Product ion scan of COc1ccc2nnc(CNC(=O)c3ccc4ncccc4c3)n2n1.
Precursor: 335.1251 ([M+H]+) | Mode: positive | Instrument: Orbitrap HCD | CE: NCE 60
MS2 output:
[156.0440:100]  [146.0596:55]  [163.0612:24]  [185.0709:20]  [128.0490:18]  [129.0569:10]  [151.0611:6]  [92.0251:6]  [161.0468:3]
